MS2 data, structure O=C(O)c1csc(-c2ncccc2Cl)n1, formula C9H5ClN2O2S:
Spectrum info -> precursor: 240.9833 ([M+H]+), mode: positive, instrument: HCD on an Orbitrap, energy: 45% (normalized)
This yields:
- S (>30%): 194.9782 [C8H4ClN2S+] / 240.9839 [C9H6ClN2O2S+]
- M (5-30%): 56.9793 / 130.0054 / 155.9671 / 160.0092 [C8H4N2S+] / 167.9673 / 185.9778 / 212.9889 [C8H6ClN2OS+]
- W (<5%): 102.9702 / 159.0015 [C8H3N2S+] / 169.0166
